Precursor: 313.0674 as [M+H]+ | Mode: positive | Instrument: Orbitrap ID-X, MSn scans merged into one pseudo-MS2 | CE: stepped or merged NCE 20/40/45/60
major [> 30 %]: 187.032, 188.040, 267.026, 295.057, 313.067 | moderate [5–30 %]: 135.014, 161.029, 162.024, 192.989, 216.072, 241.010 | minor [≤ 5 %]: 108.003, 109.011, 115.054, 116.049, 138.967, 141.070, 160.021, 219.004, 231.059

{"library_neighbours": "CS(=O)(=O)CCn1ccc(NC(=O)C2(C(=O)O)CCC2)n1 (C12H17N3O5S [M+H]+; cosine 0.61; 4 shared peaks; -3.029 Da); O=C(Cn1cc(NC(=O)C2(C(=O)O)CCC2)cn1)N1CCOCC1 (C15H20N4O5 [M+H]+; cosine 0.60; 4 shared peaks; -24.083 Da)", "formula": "C13H16N2O3S2", "neutral_losses": "H2O (water) to 295.057", "rdbe": "7", "smiles": "CS(=O)(=O)c1cccc2sc(N3CCCC(O)C3)nc12"}
